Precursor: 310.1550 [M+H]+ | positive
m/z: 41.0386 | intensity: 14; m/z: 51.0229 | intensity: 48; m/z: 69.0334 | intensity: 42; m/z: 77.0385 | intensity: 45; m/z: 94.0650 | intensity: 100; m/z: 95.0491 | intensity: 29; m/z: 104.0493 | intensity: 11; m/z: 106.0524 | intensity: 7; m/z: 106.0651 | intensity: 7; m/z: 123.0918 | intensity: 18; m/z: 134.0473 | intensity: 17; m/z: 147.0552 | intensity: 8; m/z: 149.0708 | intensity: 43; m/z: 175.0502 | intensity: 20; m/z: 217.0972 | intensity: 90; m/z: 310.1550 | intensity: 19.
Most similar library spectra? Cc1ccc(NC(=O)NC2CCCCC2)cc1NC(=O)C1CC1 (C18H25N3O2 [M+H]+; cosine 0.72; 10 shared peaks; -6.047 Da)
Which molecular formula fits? C18H19N3O2
What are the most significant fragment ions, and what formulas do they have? 217.0972 C12H13N2O2+; 149.0708 C8H9N2O+; 94.0650 C6H8N+; 77.0385 C6H5+; 51.0229 C4H3+
Substance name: N-{3-[(anilinocarbonyl)amino]-2-methylphenyl}cyclopropanecarboxamide
Suggested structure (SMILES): N(C(=O)Nc1ccccc1)c1cccc(NC(=O)C2CC2)c1C
MS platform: Orbitrap ID-X, MSn scans merged into one pseudo-MS2
Collision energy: stepped or merged NCE 20/30/40/60
